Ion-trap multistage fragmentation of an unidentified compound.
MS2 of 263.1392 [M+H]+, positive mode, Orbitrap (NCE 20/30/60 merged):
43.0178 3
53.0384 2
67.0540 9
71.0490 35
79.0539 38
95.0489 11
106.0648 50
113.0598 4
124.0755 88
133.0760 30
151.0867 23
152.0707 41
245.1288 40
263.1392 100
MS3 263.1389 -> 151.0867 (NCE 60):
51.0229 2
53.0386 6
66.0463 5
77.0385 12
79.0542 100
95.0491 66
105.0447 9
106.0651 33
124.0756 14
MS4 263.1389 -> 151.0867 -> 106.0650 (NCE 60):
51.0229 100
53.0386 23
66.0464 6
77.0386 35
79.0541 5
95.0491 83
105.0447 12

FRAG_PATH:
C14H19N2O3+ -(C6H8O2)-> C8H11N2O+ -(CH3NO)-> C7H8N+
{"formula": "C14H18N2O3", "smiles": "Cc1cc(C)nc(C(=O)NC2CC(CC(=O)O)C2)c1"}
